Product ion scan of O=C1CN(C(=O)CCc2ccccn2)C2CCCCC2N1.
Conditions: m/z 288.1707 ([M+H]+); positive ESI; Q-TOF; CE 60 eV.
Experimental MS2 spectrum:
TALL, above 30% of base peak: 106.066
MEDIUM, 5-30%: 78.034 / 134.061
SHORT, below 5%: 77.039
CCS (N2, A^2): 171.8
